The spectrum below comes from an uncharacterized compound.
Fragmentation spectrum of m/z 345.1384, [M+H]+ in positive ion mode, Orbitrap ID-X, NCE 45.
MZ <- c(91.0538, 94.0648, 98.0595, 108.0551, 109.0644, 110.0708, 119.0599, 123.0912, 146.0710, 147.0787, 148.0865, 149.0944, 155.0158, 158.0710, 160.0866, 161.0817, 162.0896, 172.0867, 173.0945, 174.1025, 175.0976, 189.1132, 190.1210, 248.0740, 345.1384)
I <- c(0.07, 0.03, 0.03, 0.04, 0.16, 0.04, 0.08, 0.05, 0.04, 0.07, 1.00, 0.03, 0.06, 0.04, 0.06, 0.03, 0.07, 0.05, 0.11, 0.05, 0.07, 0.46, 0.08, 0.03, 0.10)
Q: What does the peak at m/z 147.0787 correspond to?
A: C8H9N3+
Q: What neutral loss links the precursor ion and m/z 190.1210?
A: C7H7O2S
Q: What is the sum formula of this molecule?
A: C17H20N4O2S
Q: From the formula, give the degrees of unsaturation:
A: 10
Q: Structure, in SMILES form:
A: Cc1cccc(S(=O)(=O)NCCCc2cnc3cc(C)nn3c2)c1
